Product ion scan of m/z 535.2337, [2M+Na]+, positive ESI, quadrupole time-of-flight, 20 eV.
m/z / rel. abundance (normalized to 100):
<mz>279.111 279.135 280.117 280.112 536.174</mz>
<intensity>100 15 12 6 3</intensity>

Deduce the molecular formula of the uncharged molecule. C15H16N2O2
What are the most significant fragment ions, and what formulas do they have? 279.111 C15H16N2NaO2+
